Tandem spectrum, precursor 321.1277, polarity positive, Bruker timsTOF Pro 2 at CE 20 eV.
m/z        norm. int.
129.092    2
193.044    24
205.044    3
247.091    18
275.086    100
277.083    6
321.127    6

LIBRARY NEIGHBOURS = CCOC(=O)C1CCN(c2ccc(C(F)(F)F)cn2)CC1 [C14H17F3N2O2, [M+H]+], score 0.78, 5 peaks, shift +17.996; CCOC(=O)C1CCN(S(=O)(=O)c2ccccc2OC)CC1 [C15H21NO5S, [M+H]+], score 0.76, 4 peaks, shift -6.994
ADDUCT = [M+H]+
CANDIDATE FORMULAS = C14H14F2N6O (+2.2 ppm), C16H20N2O3S (+3.0 ppm), C14H17FN6S (-4.7 ppm), C19H16F4 (+5.0 ppm); 57 CHNOPSFCl formulas within 10 ppm
FORMULA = C16H20N2O3S
NEUTRAL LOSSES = C2H6O (ethanol) to 275.086
SMILES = CCOC(=O)CCCCn1nc(-c2ccc(C)s2)ccc1=O
